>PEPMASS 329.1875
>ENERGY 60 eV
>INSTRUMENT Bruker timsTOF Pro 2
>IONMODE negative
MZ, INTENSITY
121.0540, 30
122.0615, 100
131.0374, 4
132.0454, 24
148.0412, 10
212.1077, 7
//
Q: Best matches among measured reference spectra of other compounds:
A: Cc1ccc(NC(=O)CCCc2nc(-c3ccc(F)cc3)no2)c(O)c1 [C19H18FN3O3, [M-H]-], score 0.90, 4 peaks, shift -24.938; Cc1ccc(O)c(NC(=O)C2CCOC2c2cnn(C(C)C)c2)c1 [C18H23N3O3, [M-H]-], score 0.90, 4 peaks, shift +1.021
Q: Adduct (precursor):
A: [M-H]-
Q: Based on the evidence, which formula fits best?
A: C19H26N2O3
Q: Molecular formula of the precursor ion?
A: C19H25N2O3-
Q: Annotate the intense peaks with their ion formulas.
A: 212.1077 C14H14NO-, 148.0412 C8H6NO2-, 132.0454 C8H6NO-, 131.0374 C8H5NO-, 122.0615 C7H8NO-, 121.0540 C7H7NO-
Q: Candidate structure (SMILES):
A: Cc1ccc(O)c(NC(=O)C2CCCCC2C(=O)N2CCCC2)c1
